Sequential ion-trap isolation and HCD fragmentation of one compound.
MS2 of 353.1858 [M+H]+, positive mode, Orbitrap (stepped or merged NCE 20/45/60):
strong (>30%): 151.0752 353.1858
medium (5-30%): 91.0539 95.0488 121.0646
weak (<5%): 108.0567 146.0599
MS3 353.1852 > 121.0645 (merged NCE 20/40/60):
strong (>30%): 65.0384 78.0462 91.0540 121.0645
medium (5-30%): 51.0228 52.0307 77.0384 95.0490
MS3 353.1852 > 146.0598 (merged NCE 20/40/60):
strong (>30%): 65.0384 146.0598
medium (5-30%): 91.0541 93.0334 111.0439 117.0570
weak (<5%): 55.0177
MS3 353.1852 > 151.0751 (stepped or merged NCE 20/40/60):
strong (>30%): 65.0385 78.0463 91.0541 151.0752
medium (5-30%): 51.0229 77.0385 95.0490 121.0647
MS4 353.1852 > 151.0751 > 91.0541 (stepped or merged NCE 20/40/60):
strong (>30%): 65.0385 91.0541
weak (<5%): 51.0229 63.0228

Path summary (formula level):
C21H25N2O3+ -(C13H16N2O2)-> C8H9O+
C21H25N2O3+ -(C12H17NO2)-> C9H8NO+
C21H25N2O3+ -(C12H14N2O)-> C9H11O2+ -(C2H4O2)-> C7H7+
formula	C21H24N2O3
smiles	n1c(C2CCCN(Cc3cc(OC)cc(OC)c3)C2)oc2ccccc12
